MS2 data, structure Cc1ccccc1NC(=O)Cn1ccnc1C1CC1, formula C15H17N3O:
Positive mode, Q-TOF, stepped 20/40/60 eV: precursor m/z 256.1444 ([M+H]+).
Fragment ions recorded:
77.0390 : 6.0
81.0449 : 4.7
91.0545 : 15.8
93.0701 : 4.6
103.0544 : 2.1
104.0498 : 3.5
107.0605 : 9.6
109.0764 : 41.7
120.0812 : 23.7
121.0783 : 8.4
149.0716 : 3.5
256.1453 : 100.0
Collision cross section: 160.7
